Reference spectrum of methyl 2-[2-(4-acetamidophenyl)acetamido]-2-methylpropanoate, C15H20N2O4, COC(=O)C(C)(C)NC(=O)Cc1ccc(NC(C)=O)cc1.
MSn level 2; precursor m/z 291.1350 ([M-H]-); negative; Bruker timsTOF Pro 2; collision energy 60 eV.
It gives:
102.057 70 C4H8NO2-
104.050 25 C7H6N-
105.035 9 C7H5O-
132.045 100 C8H6NO-
147.068 61
158.049 16 C9H6N2O-
227.045 5
Collision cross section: 170.1
